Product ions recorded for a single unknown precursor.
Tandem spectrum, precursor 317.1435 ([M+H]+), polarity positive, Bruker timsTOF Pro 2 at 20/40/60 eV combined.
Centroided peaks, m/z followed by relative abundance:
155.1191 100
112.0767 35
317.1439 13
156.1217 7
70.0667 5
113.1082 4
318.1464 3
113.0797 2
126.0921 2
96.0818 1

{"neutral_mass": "316.1358", "precursor_ion": "C16H21N4OS+", "fragments": "155.1191 C8H15N2O+; 113.1082 C6H13N2+; 112.0767 C6H10NO+; 70.0667 C4H8N+", "formula": "C16H20N4OS", "rdbe": "9", "groups": "amide, tertiary amine, benzene ring, piperidine", "smiles": "CC(=O)NC1CCN(Cc2nnc(-c3ccccc3)s2)CC1"}
